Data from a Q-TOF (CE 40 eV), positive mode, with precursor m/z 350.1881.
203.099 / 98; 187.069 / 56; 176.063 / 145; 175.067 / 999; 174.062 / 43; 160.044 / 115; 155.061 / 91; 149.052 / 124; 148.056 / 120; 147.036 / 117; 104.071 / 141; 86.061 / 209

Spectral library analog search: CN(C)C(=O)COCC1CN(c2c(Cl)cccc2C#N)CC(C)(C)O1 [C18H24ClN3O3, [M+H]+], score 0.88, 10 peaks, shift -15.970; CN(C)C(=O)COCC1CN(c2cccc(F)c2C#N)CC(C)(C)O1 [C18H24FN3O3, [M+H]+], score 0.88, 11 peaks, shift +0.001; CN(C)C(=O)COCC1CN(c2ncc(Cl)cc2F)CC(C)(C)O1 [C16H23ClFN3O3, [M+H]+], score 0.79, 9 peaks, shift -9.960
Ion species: [M+H]+
Anyone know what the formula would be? C18H24FN3O3
Fragment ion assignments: 203.099 C12H12FN2+, 175.067 C10H8FN2+, 160.044 C9H5FN2+, 149.052 C8H6FN2+, 148.056 C9H7FN+, 147.036 C8H4FN2+, 104.071 C4H10NO2+, 86.061 C4H8NO+
Unsaturation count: 8
Any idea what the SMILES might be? CN(C)C(=O)COCC1CN(c2ccc(F)cc2C#N)CC(C)(C)O1
